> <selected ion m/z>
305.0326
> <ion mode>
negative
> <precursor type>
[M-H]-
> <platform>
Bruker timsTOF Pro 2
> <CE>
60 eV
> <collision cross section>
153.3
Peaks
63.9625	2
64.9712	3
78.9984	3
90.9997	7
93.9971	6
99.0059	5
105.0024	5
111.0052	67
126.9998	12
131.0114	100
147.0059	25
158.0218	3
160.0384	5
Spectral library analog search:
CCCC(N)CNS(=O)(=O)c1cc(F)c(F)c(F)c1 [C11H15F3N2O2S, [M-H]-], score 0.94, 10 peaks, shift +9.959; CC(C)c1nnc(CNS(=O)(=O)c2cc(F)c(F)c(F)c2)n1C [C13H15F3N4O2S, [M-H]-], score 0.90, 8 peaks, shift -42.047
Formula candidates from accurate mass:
C10H9F3N4O2S (+0.1 ppm), C8H16Cl2N2O6 (+4.4 ppm), C12H10N4O4S (-7.8 ppm), C13H16Cl2O4 (-8.8 ppm); 77 CHNOPSFCl formulas within 10 ppm
Molecular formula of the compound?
C10H9F3N4O2S
What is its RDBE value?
7
Structural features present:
sulfonamide, benzene ring, aryl fluoride
Output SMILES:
CN(Cc1nnc[nH]1)S(=O)(=O)c1cc(F)c(F)c(F)c1
Record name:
3,4,5-trifluoro-N-methyl-N-[(4H-1,2,4-triazol-3-yl)methyl]benzene-1-sulfonamide
